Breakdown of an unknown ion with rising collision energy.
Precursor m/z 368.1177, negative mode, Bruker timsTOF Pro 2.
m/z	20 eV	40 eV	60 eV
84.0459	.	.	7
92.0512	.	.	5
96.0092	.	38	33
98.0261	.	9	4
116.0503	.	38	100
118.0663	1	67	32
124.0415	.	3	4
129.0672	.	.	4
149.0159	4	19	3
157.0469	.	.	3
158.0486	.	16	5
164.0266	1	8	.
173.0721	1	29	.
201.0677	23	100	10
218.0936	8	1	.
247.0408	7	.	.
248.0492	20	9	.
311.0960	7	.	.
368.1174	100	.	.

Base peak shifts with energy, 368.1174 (C20H19ClN3O2-) first, then 116.0503 (C8H6N-) at the top of the ramp.
Which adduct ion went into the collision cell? [M-H]-
Fragmentation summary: 248.0492 C13H11ClNO2-, 201.0677 C11H9N2O2-, 173.0721 C10H9N2O-, 149.0159 C9H6Cl-, 118.0663 C8H8N-, 116.0503 C8H6N-, 96.0092 C4H2NO2-
Write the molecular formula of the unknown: C20H20ClN3O2
Best-matching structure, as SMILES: CN1C(=O)CC(C(=O)NC2CC2c2ccccc2Cl)C1c1cccnc1
